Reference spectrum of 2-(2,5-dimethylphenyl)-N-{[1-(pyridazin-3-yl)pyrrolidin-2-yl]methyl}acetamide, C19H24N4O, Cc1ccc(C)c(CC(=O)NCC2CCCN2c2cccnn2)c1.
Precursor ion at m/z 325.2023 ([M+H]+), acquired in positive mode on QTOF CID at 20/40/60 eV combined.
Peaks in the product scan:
s (above 30% of base peak): m/z 162.103, 325.203
m (5-30%): m/z 108.056, 119.086, 120.056, 134.072, 179.129
w (below 5%): m/z 81.045, 91.055
